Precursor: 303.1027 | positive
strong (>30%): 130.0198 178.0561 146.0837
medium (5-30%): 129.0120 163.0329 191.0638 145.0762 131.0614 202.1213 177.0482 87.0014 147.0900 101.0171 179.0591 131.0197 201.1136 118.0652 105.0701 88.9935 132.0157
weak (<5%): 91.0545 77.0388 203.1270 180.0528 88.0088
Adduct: [M+H]+
Candidate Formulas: C10H23O6PS (+0.4 ppm), C7H13F3N6O4 (+1.3 ppm), C13H14N6OS (+1.5 ppm), C11H24FO2PS2 (+4.9 ppm), C9H16F2N2O7 (+9.5 ppm); 54 CHNOPSFCl formulas within 10 ppm
Formula: C13H14N6OS
Fragments: 129.0120 C4H5N2OS+; 101.0171 C3H5N2S+; 87.0014 C2H3N2S+
Smiles: Cc1cc(C)cc(-n2nnnc2SCc2nnc(C)o2)c1
Name: 1-(3,5-dimethylphenyl)-5-{[(5-methyl-1,3,4-oxadiazol-2-yl)methyl]sulfanyl}-1H-1,2,3,4-tetrazole
Instrument: Bruker timsTOF Pro 2
Collision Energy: stepped 20/40/60 eV
Ccs: 171.7
